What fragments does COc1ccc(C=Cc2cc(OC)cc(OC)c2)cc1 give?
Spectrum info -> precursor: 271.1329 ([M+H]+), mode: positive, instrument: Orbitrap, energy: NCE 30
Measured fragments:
s >30% | 147.0804 [C10H11O+] / 271.1338 [C17H19O3+] / 121.0647 [C8H9O+] / 135.0804 [C9H11O+] / 91.0541 [C7H7+]
m 5-30% | 240.1148 [C16H16O2+] / 239.1074 [C16H15O2+] / 111.0441
